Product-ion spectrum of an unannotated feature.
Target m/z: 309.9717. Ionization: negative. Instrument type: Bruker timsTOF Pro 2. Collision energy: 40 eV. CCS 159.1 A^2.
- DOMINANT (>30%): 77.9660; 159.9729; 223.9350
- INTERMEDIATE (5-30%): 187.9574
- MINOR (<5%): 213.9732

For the [M-H]- case the neutral comes to 309.9717 + 1.0073 = 310.9790 Da.
formula_candidates=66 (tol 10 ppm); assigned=C10H11Cl2NO4S; error=+1.3 ppm; rdbe=5
Annotated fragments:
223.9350 C6H4Cl2NO2S-, loss of C4H6O2
187.9574 C6H3ClNO2S-, loss of C4H7ClO2
77.9660 NO2S-, loss of C10H10Cl2O2
The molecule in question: (3R)-3-(2,3-dichlorobenzenesulfonamido)butanoic acid (C10H11Cl2NO4S), SMILES CC(CC(=O)O)NS(=O)(=O)c1cccc(Cl)c1Cl.
